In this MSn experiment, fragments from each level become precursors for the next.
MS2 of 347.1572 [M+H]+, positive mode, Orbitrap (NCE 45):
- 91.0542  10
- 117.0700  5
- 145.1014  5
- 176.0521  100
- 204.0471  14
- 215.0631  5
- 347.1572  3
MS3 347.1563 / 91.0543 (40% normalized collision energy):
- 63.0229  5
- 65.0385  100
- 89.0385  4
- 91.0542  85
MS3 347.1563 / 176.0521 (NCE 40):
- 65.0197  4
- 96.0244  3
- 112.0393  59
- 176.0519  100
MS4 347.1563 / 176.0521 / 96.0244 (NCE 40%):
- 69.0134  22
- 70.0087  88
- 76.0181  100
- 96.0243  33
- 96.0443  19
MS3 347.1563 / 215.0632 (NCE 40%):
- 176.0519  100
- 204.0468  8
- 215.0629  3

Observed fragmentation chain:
C19H21F2N2O2+, minus C12H14F2N2O2 gives C7H7+
C19H21F2N2O2+, minus C10H12 gives C9H9F2N2O2+
1. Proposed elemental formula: C19H20F2N2O2
2. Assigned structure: O=C(c1cc(OCC(F)F)ccn1)N1CCC(Cc2ccccc2)C1
